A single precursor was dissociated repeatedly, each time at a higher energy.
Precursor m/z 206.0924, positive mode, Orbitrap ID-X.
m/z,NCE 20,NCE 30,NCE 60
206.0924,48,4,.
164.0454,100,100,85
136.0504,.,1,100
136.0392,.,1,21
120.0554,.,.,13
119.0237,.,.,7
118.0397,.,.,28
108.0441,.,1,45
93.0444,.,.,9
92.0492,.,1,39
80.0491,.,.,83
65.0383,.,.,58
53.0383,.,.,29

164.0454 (C7H6N3O2+) dominates at low energy and 136.0504 (C6H6N3O+) at high energy.
1. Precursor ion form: [M+H]+
2. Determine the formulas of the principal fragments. 164.0454 C7H6N3O2+, 136.0504 C6H6N3O+, 120.0554 C6H6N3+, 118.0397 C6H4N3+
3. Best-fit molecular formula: C10H11N3O2
4. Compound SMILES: CC(C)n1ncc2cc(C(=O)O)cnc21
